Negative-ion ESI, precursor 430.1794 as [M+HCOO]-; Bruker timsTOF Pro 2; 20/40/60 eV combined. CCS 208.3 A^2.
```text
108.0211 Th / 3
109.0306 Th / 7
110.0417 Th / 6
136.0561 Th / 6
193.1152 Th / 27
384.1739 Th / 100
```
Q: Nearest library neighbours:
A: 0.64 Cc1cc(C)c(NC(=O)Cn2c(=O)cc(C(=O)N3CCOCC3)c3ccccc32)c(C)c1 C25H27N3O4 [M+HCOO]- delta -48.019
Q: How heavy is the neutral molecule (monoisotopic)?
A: 385.1802
Q: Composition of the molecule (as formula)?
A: C21H24FN3O3
Q: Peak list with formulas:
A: 384.1739 C21H23FN3O3-, 193.1152 C11H14FN2-, 136.0561 C8H7FN-, 110.0417 C6H5FN-
Q: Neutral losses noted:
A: CH2O2 (formic acid from the adduct) to 384.1739
Q: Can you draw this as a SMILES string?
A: C(=O)(NCC1COc2ccccc2O1)N1CCC(Nc2ccc(F)cc2)CC1
Q: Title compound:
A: N-[(2,3-dihydro-1,4-benzodioxin-2-yl)methyl]-4-[(4-fluorophenyl)amino]piperidine-1-carboxamide
